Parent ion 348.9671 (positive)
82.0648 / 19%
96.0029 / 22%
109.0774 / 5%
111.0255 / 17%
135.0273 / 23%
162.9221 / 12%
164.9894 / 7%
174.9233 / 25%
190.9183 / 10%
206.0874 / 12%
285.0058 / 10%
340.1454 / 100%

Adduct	[M+H]+
Formula	C11H13BrN2O2S2
Name	3-bromo-N-(1-cyano-2,2-dimethylcyclopropyl)-5-methylthiophene-2-sulfonamide
Smiles	Cc1cc(Br)c(S(=O)(=O)NC2(C#N)CC2(C)C)s1
Instrument	Bruker timsTOF Pro 2
Collision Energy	stepped 20/40/60 eV
Ccs	167.2
